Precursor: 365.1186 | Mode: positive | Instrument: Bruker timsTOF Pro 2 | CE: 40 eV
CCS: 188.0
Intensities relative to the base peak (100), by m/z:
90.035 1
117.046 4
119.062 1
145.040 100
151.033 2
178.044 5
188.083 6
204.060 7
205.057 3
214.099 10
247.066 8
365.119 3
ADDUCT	[M+H]+
FORMULA	C18H16N6OS
GROUPS	amide, aniline nitrogen, pyridine, piperazine, thiophene, imidazole, pyrimidine
SMILES	O=C(c1cnc2ccccn12)N1CCN(c2ncnc3ccsc23)CC1
